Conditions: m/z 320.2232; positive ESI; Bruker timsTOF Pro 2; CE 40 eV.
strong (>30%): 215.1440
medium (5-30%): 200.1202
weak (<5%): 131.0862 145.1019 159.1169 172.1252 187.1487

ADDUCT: [M+H]+
FORMULA: C19H29NO3
FRAGMENTS: 215.1440 C15H19O+, 200.1202 C14H16O+, 172.1252 C13H16+, 145.1019 C11H13+, 131.0862 C10H11+
GROUPS: amide, alcohol, methoxy, benzene ring
SMILES: COCC(O)CNC(=O)c1ccc2c(c1)C(C)(C)CCC2(C)C
NAME: N-(2-hydroxy-3-methoxypropyl)-5,5,8,8-tetramethyl-5,6,7,8-tetrahydronaphthalene-2-carboxamide
